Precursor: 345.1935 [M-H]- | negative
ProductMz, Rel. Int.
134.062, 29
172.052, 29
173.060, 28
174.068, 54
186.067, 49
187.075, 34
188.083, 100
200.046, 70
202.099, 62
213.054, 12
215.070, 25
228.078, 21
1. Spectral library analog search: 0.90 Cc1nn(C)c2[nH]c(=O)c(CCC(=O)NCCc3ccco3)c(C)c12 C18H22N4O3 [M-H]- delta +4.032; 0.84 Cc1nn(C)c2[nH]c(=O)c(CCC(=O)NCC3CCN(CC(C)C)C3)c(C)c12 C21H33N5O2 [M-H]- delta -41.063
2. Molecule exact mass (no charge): 346.2005
3. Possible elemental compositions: C18H26N4O3 (+0.8 ppm), C15H30ClF3N2O (+2.6 ppm), C14H30F3N2O2P (+3.1 ppm); 28 CHNOPSFCl formulas within 10 ppm
4. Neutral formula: C18H26N4O3
5. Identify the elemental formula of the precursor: C18H25N4O3-
6. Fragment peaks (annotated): 202.099 C11H12N3O-; 188.083 C10H10N3O-; 186.067 C10H8N3O-; 174.068 C9H8N3O-; 134.062 C8H8NO-
7. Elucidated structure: N1(C(=O)CCc2c(C)c3c(C)nn(C)c3[nH]c2=O)CC(C)OC(C)C1
8. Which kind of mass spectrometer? Bruker timsTOF Pro 2
9. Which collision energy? 60 eV
10. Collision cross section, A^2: 180.9
